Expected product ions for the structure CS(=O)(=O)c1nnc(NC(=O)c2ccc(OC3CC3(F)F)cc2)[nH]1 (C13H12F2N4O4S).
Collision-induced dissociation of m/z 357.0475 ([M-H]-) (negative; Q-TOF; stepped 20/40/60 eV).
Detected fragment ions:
117.022 2
160.013 13
186.993 14 C4H3N4O3S-
187.052 21
227.057 9 C11H7N4O2-
264.033 2
280.027 10
307.051 68 C12H11N4O4S-
357.048 100 C13H11F2N4O4S-
CCS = 185.0
